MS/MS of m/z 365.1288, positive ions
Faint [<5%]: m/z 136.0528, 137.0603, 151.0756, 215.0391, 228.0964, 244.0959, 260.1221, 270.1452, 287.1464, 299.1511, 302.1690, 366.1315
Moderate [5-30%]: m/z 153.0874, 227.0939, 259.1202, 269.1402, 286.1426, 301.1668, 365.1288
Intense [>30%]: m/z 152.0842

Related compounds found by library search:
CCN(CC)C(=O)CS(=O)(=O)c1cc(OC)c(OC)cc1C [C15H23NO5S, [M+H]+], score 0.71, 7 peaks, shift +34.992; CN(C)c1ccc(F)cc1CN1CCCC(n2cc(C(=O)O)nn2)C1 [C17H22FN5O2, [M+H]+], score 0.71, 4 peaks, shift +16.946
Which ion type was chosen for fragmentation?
[M+H]+
Exact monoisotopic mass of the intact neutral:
364.1205
Give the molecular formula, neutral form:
C16H20N4O4S
Elucidated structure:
COc1cc(C)c(S(=O)(=O)Nc2nn(C(C)C)cc2C#N)cc1OC
What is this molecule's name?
N-[4-cyano-1-(propan-2-yl)-1H-pyrazol-3-yl]-4,5-dimethoxy-2-methylbenzene-1-sulfonamide
Instrument:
Bruker timsTOF Pro 2
Energy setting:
20 eV
CCS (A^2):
189.7
